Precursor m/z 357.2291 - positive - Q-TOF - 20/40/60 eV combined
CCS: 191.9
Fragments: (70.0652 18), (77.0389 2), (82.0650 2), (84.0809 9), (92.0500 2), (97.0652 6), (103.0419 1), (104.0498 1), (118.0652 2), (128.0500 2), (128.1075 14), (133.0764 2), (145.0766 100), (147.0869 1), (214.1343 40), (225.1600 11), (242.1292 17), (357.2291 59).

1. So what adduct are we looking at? [M+H]+
2. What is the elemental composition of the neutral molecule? C20H28N4O2
3. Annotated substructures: amide, tertiary amine, benzene ring, pyrrolidine, imidazole
4. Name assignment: 1-[(1-methyl-1H-1,3-benzodiazol-2-yl)methyl]-N-[(oxan-4-yl)methyl]pyrrolidine-2-carboxamide
5. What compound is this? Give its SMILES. Cn1c(CN2CCCC2C(=O)NCC2CCOCC2)nc2ccccc21
